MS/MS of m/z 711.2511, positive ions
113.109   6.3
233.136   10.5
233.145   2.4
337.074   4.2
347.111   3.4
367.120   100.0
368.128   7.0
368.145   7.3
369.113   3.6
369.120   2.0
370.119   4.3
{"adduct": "[2M+Na]+", "neutral_mass": "344.1307", "formula": "C17H20N4O2S", "smiles": "Cc1ncc(C(=O)Nc2ccc(C(N)=O)c(N3CCCCC3)c2)s1", "instrument": "Bruker timsTOF Pro 2", "collision_energy": "60 eV", "ccs": "268.4"}
